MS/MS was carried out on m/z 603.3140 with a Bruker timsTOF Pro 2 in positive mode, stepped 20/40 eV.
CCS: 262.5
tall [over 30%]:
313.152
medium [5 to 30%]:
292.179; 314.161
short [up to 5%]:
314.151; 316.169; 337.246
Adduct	[2M+Na]+
Formula	C16H22N2O3
Fragments	313.152 C16H22N2NaO3+
